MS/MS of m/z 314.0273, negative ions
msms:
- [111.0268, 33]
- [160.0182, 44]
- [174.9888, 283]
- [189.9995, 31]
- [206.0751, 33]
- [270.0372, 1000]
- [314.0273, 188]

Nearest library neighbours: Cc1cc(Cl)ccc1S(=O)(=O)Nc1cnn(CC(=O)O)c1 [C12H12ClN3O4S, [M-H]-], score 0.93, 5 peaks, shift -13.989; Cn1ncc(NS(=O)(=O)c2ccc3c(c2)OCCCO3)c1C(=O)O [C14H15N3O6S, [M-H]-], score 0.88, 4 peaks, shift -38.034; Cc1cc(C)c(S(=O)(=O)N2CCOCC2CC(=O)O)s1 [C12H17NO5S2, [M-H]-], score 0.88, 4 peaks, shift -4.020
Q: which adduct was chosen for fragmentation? [M-H]-
exact_mass_neutral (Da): 315.0347
Formula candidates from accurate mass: C11H13N3O4S2 (-0.5 ppm), C10H9N3O9 (+2.2 ppm), C10H11FN5O2PS (-3.0 ppm), C11H8ClF2N5O2 (+3.5 ppm), C7H13ClF3NO7 (+4.2 ppm); 35 CHNOPSFCl formulas within 5 ppm
Composition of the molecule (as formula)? C11H13N3O4S2
What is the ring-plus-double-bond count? 7
What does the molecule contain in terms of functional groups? carboxylic acid; sulfonamide; thiophene; pyrazole
In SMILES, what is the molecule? Cc1cc(S(=O)(=O)Nc2cnn(CC(=O)O)c2)c(C)s1
Instrument: Orbitrap ID-X
Collision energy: NCE 20%
